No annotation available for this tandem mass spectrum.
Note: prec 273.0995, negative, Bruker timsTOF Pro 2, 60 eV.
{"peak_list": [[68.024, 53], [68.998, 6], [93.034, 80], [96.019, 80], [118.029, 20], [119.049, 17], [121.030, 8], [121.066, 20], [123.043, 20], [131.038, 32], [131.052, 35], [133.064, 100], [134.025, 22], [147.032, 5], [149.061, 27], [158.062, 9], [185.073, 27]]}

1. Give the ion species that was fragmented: [M-H]-
2. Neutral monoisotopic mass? 274.1066
3. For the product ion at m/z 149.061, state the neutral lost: C4H4N4O
4. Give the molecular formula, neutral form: C13H14N4O3
5. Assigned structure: O=C(NCc1cccc2c1OCCCO2)c1c[nH]nn1
